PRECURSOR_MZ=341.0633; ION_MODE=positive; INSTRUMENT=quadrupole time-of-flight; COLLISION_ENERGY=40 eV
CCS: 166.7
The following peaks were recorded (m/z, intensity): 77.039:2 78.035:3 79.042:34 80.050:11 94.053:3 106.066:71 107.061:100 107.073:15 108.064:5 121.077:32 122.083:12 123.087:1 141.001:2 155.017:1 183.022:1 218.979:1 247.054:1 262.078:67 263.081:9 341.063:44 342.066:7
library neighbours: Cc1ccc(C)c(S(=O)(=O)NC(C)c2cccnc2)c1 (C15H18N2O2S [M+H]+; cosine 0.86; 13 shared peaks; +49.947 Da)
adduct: [M+H]+
candidate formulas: C12H17ClO9 (-0.3 ppm), C9H19F2O7PS (+0.9 ppm), C14H16N2O4S2 (+2.6 ppm), C8H18F2N2O6S2 (-4.1 ppm), C15H9FN6OS (+5.2 ppm); 119 CHNOPSFCl formulas within 10 ppm
formula: C14H16N2O4S2
fragments: 262.078 C13H14N2O2S+, 121.077 C7H9N2+, 107.061 C6H7N2+, 106.066 C7H8N+, 79.042 C5H5N+
rdbe: 8
smiles: CC(NS(=O)(=O)c1ccc(S(C)(=O)=O)cc1)c1cccnc1
name: 4-methanesulfonyl-N-[1-(pyridin-3-yl)ethyl]benzene-1-sulfonamide
